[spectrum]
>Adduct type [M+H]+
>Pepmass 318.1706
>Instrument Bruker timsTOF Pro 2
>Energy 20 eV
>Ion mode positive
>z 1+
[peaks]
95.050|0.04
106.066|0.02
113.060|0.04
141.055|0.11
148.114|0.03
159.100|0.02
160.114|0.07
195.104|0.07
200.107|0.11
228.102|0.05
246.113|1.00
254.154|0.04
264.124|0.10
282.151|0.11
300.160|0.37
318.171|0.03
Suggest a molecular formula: C18H23NO4
Structure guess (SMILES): O=C(O)C1CCC(C(=O)Nc2cccc(COCC3CC3)c2)C1
